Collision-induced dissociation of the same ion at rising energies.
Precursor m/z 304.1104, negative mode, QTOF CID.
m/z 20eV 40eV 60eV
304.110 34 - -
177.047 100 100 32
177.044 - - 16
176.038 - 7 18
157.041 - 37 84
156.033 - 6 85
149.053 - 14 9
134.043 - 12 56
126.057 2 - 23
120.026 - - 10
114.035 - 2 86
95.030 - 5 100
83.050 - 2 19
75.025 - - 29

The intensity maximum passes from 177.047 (C9H6FN2O-) at low energy to 95.030 (C6H4F-) at high energy.
1. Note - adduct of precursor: [M-H]-
2. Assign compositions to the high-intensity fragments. 177.047 C9H6FN2O-; 176.038 C12H4N2-; 157.041 C9H5N2O-; 156.033 C9H4N2O-; 149.053 C8H6FN2-; 134.043 C8H5FN-; 114.035 C8H4N-; 95.030 C6H4F-
3. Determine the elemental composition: C15H16FN3O3
4. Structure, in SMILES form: NC(=O)CCCCC(=O)Nc1nc(-c2ccccc2F)co1
